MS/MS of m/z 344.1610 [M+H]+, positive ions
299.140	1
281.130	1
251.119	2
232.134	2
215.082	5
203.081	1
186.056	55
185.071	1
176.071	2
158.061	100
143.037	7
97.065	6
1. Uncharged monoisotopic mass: 343.1532
2. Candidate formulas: C18H21N3O4 (+1.5 ppm), C19H17N7 (-2.4 ppm), C10H22FN5O7 (+9.9 ppm); 52 CHNOPSFCl formulas within 10 ppm
3. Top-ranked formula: C18H21N3O4
4. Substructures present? amide; methoxy; benzene ring; pyridine
5. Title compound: N-[(4-carbamoyloxan-4-yl)methyl]-1-methoxyisoquinoline-3-carboxamide
6. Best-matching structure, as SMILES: COc1nc(C(=O)NCC2(C(N)=O)CCOCC2)cc2ccccc12
7. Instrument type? Bruker timsTOF Pro 2
8. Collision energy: 40 eV
9. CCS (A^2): 181.7
